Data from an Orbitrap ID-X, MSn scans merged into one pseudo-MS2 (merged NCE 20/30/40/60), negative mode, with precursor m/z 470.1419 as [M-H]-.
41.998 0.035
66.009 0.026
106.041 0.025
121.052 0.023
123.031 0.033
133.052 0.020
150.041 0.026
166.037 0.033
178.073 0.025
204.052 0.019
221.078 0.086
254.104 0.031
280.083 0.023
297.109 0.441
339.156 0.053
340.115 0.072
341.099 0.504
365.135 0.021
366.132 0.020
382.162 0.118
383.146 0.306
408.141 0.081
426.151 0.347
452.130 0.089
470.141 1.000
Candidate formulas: C20H21N7O7 (-2.3 ppm), C16H31ClN5O5PS (+4.2 ppm), C20H24ClF6N3O (-4.3 ppm); 144 CHNOPSFCl formulas within 5 ppm. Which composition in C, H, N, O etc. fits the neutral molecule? C20H21N7O7. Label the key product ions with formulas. 452.130 C20H18N7O6-, 426.151 C19H20N7O5-, 383.146 C18H19N6O4-, 382.162 C18H20N7O3-, 341.099 C15H13N6O4-. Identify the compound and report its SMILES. Nc1nc(=O)c2c([nH]1)NCC1CN(c3ccc(C(=O)NC(CCC(=O)O)C(=O)O)cc3)C(=O)N21.
